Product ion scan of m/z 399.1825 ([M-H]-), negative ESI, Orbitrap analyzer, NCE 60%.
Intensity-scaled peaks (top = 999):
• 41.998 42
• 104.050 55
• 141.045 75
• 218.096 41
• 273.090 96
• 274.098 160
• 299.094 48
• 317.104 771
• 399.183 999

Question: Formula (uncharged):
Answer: C24H24N4O2
Question: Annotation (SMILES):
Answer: c1cc(C(=O)NC2CCCCC2)cc2c1ncc1c(=O)n(-c3ccc(C)cc3)[nH]c12
